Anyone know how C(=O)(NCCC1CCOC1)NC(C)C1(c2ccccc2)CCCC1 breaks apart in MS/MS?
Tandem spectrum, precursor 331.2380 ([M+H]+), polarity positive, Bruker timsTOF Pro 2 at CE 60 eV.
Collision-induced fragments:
65.038 4 C5H5+
69.070 19 C5H9+
70.065 3 C4H8N+
77.039 13 C6H5+
79.054 18 C6H7+
81.070 21 C6H9+
91.054 100 C7H7+
95.085 5 C7H11+
98.096 33 C6H12N+
99.081 27 C6H11O+
103.054 9 C8H7+
105.070 57 C8H9+
115.055 7 C9H7+
116.107 49 C6H14NO+
117.070 16 C9H9+
131.086 4 C10H11+
Collision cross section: 179.1
